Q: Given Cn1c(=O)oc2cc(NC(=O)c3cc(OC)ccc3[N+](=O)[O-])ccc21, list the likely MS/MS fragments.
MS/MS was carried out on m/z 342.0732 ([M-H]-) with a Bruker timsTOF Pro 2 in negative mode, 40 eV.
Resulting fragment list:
m/z	relative abundance	Annotation
79.0185	0.340
107.0138	0.426	C6H3O2-
122.0376	0.553
137.0118	0.406	C6H3NO3-
159.0201	0.070	C8H3N2O2-
161.0363	1.000	C8H5N2O2-
174.0076	0.038	C8H2N2O3-
189.0322	0.062	C9H5N2O3-
